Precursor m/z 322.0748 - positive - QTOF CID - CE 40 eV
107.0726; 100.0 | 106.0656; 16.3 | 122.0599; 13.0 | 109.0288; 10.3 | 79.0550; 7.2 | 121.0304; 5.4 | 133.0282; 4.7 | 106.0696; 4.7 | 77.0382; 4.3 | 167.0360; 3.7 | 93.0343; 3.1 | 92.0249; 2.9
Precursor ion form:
[M+H]+
Identify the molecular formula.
C15H15NO5S
Signature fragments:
77.0382 = phenyl
What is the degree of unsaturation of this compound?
9
Which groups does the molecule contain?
carboxylic acid, aniline nitrogen, sulfonamide, benzene ring
Give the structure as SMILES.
Cc1cccc(NS(=O)(=O)c2ccc(OCC(=O)O)cc2)c1
